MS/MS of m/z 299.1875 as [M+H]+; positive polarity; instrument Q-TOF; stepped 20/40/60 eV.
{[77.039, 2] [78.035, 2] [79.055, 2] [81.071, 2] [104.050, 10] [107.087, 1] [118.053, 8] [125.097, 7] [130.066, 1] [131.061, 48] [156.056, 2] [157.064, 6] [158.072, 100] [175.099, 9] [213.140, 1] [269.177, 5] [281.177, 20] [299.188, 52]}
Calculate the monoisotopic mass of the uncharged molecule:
298.1794
Give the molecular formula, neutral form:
C17H22N4O
Parent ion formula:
C17H23N4O+
Key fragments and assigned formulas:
281.177 C17H21N4+, 158.072 C9H8N3+, 131.061 C8H7N2+
Rings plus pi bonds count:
9
Please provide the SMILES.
c1cnc(-n2cccn2)c(CNC2CCOC23CCCC3)c1
